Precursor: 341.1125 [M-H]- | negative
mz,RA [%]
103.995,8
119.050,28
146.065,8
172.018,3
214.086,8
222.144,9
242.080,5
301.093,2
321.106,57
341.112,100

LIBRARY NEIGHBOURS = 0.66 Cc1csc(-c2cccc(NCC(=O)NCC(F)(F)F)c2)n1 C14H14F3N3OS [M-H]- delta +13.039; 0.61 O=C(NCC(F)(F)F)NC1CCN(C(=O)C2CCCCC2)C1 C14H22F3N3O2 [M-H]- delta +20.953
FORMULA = C16H17F3N2O3
FRAGMENTS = 321.106 C16H15F2N2O3-, 214.086 C13H12NO2-, 119.050 C8H7O-, 103.995 C3F2NO-
SMILES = O=C1CC(C(=O)N2CCc3ccc(O)cc3C2)CN1CC(F)(F)F
INSTRUMENT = Bruker timsTOF Pro 2
COLLISION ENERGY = stepped 20/40/60 eV
CCS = 180.6
